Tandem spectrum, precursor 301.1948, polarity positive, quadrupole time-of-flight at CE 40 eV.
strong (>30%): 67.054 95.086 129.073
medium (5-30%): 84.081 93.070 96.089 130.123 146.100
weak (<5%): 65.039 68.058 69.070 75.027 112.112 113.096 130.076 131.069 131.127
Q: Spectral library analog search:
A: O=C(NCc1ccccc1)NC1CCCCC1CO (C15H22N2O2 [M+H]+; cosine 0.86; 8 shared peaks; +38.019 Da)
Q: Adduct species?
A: [M+H]+
Q: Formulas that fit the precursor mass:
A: C15H25F5 (-0.4 ppm), C15H28N2O2S (+1.2 ppm), C12H27ClF2N4 (-5.7 ppm); 14 CHNOPSFCl formulas within 10 ppm
Q: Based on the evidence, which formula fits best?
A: C15H28N2O2S
Q: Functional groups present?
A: alcohol; urea; thioether
Q: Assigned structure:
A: CCSC1CCC(NC(=O)NC2CCCCC2CO)C1
